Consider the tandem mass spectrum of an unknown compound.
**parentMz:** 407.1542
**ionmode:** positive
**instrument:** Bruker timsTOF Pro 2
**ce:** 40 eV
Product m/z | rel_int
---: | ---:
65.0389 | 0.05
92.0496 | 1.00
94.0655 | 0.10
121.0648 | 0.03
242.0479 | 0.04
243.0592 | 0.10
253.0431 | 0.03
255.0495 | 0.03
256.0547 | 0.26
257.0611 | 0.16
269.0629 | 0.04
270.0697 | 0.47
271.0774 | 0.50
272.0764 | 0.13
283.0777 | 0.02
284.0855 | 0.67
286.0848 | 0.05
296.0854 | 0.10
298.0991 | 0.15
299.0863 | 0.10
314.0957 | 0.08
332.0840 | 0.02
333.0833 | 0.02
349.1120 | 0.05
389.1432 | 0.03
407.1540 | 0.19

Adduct [M+H]+ -> M = 407.1542 - 1.0073 = 406.1469 Da
Mass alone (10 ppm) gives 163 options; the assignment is C22H22N4O2S, error +1.4 ppm, RDBE 14.
The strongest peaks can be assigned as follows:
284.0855 C15H14N3OS+, loss of C7H9NO
270.0697 C14H12N3OS+, loss of C8H11NO
256.0547 C13H10N3OS+, loss of C9H13NO
243.0592 C13H11N2OS+, loss of C9H12N2O
92.0496 C6H6N+, loss of C16H17N3O2S
Q: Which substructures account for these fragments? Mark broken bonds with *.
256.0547 *N(*)c1ncnc2scc(-c3ccc(OC)cc3)c12
243.0592 *c1ncnc2scc(-c3ccc(OC)cc3)c12
92.0496 *Cc1cccnc1
Taken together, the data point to c1cc(-c2csc3ncnc(N(CCCO)Cc4cccnc4)c23)ccc1OC (C22H22N4O2S).
